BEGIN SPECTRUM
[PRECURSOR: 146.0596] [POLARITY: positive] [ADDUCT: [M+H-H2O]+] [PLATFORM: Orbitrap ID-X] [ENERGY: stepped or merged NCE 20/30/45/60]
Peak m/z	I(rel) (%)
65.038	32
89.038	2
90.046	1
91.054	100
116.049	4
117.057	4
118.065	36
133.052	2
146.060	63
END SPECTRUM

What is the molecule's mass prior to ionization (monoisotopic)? 163.0633
Best-matching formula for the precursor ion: C9H8NO+
Fragmentation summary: 118.065 C8H8N+; 117.057 C8H7N+; 116.049 C8H6N+; 91.054 C7H7+
Peak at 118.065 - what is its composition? C8H8N+
In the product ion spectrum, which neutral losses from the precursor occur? CO (carbon monoxide) to 118.065; CH2O (formaldehyde) to 116.049
Are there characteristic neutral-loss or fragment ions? 91.054 = benzyl/tropylium
What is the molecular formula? C9H9NO2
Compute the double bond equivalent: 6
Q: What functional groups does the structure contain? carboxylic acid, aniline nitrogen, benzene ring
Structure, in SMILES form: C(=O)(O)c1cccc2c1NCC2
